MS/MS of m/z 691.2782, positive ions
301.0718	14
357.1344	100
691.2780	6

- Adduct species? [2M+Na]+
- State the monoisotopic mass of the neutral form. 334.1441
- Determine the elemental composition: C16H19FN4O3
- Looking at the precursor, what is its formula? C32H38F2N8NaO6+
- Which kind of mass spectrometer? Bruker timsTOF Pro 2
- Collision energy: stepped 20/40/60 eV
- Collision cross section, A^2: 266.4
